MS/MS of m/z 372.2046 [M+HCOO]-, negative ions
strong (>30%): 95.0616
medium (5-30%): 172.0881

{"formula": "C18H25N5O", "smiles": "C=CCC(CC)NC(=O)NCc1ccc(-n2nc(C)cc2C)nc1", "instrument": "Bruker timsTOF Pro 2", "collision_energy": "60 eV", "ccs": "201.3"}
